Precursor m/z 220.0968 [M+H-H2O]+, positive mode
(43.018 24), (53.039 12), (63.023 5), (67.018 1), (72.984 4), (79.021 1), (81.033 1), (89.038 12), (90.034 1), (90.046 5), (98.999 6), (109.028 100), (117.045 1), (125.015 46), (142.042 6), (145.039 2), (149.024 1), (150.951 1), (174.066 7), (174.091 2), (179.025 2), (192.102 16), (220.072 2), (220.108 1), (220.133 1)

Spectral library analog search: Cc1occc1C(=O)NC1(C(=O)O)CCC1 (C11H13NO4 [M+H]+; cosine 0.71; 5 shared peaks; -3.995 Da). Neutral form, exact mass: 237.1001. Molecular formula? C12H15NO4. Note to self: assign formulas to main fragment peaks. 192.102 C11H14NO2+, 109.028 C6H5O2+, 63.023 C5H3+, 53.039 C4H5+, 43.018 C2H3O+. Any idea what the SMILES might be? Cc1occc1C(=O)NC1(C(=O)O)CCCC1. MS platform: Orbitrap ID-X, MSn scans merged into one pseudo-MS2. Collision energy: NCE 20/30/40/60 merged.
